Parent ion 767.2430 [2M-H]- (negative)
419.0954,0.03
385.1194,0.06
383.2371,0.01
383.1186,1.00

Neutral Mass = 384.1256
Formula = C19H20N4O3S
Instrument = Bruker timsTOF Pro 2
Collision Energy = 20 eV
Ccs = 264.7
